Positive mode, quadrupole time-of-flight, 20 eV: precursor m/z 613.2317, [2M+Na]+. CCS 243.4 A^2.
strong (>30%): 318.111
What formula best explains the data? C18H17NO3
